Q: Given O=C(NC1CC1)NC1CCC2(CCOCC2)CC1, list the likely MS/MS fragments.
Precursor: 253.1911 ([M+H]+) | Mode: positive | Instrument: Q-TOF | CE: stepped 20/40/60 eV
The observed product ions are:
253.1915 100
77.0385 33
91.0545 32
67.0541 30
79.0544 30
81.0698 29
109.1018 26
93.0704 22
107.0859 16
135.1177 12
65.0388 6
95.0865 6
153.1262 4
83.0862 3
105.0716 2
